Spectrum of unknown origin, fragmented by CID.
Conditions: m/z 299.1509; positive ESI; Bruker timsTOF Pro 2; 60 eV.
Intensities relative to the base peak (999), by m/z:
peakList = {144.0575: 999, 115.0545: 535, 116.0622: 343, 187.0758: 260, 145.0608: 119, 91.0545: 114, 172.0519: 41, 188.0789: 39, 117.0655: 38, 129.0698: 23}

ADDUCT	[M+H]+
FORMULA	C16H18N4O2
SMILES	CC(C)c1ccc2occ(C(=O)NCc3ncn(C)n3)c2c1
NAME	N-[(1-methyl-1H-1,2,4-triazol-3-yl)methyl]-5-(propan-2-yl)-1-benzofuran-3-carboxamide
